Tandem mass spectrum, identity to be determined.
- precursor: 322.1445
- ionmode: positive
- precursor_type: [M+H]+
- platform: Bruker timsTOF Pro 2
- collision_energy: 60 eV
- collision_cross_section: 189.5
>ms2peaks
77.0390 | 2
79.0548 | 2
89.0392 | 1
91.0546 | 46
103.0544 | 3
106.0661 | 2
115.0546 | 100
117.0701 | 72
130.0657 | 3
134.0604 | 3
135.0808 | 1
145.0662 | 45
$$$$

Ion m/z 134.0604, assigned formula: C8H8NO+. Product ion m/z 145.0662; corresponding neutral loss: C10H11NO2. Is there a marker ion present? 91.0546 = benzyl/tropylium. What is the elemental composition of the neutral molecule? C20H19NO3. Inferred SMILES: O=C(Nc1ccc(C2CC2C(=O)O)cc1)c1ccc2c(c1)CCC2.
